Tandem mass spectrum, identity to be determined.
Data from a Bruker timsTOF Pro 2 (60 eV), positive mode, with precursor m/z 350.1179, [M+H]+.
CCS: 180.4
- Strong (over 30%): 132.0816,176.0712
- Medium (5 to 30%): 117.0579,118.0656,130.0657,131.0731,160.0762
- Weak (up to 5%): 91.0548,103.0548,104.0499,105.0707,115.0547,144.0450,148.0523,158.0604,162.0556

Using [M+H]+, the arithmetic 350.1179 - 1.0073 gives 349.1106 Da for M.
formula_candidates=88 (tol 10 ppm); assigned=C16H19N3O4S; error=+2.9 ppm; rdbe=9
Can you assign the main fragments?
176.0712 C10H10NO2+, loss of C6H10N2O2S
160.0762 C10H10NO+, loss of C6H10N2O3S
144.0450 C9H6NO+, loss of C7H14N2O3S
132.0816 C9H10N+, loss of C7H10N2O4S
131.0731 C9H9N+, loss of C7H11N2O4S
130.0657 C9H8N+, loss of C7H12N2O4S
118.0656 C8H8N+, loss of C8H12N2O4S
117.0579 C8H7N+, loss of C8H13N2O4S
115.0547 C9H7+, loss of C7H13N3O4S
Structural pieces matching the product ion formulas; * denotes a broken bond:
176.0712 *N1CCCc2cc(C(=O)O)ccc21
160.0762 *C(=O)c1ccc2c(c1)CCCN2*
132.0816 *c1ccc2c(c1)CCCN2*
131.0731 *c1ccc2c(c1)CCCN2*
These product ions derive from CC(C)n1cnc(S(=O)(=O)N2CCCc3cc(C(=O)O)ccc32)c1, molecular formula C16H19N3O4S.
